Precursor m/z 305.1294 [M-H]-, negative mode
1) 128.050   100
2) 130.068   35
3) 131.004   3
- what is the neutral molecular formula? C19H18N2O2
- Which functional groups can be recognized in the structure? amide; alcohol; benzene ring; indole
- Assigned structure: O=C(Cc1c[nH]c2ccccc12)NC1c2ccccc2CC1O
- Which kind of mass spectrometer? Bruker timsTOF Pro 2
- Which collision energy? 40 eV
- Collision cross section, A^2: 183.5
